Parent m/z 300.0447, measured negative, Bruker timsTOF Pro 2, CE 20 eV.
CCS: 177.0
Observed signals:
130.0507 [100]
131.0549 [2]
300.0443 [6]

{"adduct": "[M-H]-", "neutral_mass": "301.0517", "formula": "C13H13ClFNO4", "smiles": "O=C(O)C1CN(C(=O)Cc2c(F)cccc2Cl)CCO1", "name": "4-[2-(2-chloro-6-fluorophenyl)acetyl]morpholine-2-carboxylic acid"}
